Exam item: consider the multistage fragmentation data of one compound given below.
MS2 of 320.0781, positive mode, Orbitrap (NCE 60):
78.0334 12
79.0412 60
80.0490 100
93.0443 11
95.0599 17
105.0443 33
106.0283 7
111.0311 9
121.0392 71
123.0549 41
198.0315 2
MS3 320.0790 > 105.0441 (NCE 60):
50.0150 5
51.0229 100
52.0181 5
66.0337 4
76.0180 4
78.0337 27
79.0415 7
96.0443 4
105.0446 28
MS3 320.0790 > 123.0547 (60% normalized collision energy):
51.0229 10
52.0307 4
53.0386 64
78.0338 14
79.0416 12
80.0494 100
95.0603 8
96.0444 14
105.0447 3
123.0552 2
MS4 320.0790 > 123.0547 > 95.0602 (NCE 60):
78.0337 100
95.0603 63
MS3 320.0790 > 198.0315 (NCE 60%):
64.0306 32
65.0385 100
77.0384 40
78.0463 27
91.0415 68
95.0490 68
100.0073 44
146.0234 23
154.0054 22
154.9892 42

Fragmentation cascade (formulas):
C15H15ClN3O3+ -(C9H10ClNO3)-> C6H5N2+
C15H15ClN3O3+ -(C9H8ClNO2)-> C6H7N2O+ -(CO)-> C5H7N2+
C15H15ClN3O3+ -(C6H6N2O)-> C9H9ClNO2+
adduct: [M+H]+
formula: C15H14ClN3O3
smiles: COc1cc(Cl)c(C=NNC(=O)c2ccncc2)cc1OC
